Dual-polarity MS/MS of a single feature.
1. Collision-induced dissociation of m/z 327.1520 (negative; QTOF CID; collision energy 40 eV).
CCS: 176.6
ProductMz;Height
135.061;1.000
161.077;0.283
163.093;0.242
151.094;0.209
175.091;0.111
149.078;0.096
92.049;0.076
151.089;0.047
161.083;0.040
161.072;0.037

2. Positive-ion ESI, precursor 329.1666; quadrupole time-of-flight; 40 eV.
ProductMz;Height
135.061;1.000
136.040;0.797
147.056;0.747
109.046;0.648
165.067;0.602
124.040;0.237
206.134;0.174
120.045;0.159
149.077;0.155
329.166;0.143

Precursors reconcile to 328.1593 from 327.1520 as [M-H]-; 328.1593 from 329.1666 as [M+H]+.
Identify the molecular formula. C19H21FN2O2. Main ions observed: from the [M+H]+ precursor, 165.067 C8H9N2O2+; 136.040 C7H6NO2+; 135.061 C9H8F+; 124.040 C6H6NO2+; 109.046 C7H6F+. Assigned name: 2-{[3-(3-fluorophenyl)-2,2-dimethylpyrrolidin-1-yl]methyl}pyridine-3-carboxylic acid. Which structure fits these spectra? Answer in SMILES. CC1(C)C(c2cccc(F)c2)CCN1Cc1ncccc1C(=O)O.
